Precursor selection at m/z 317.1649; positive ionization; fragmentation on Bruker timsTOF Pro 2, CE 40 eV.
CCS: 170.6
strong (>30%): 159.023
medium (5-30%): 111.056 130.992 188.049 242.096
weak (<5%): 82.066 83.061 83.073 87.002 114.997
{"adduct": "[M+H]+", "neutral_mass": "316.1569", "formula": "C13H24N4O3S", "rdbe": "4", "groups": "primary amine, sulfonamide, piperidine, pyrazole", "smiles": "S(=O)(=O)(c1ccnn1CC)N1CCC(OCCCN)CC1"}
